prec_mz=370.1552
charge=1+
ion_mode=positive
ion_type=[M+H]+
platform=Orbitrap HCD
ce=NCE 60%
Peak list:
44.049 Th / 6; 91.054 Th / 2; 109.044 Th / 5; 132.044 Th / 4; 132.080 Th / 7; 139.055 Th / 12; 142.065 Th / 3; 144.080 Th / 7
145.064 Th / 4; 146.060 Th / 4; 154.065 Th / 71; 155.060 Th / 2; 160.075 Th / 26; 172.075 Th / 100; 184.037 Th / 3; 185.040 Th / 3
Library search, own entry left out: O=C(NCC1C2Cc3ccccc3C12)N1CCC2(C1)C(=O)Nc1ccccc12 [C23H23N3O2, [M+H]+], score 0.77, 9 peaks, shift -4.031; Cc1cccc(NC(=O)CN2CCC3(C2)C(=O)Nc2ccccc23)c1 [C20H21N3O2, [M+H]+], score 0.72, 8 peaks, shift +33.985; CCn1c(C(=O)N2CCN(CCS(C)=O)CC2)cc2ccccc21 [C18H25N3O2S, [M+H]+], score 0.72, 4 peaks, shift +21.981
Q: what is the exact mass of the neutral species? 369.1489
Predicted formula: C20H20FN3O3
Give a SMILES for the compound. COc1cc(F)cc(CNC(=O)N2CCC3(C2)C(=O)Nc2ccccc23)c1
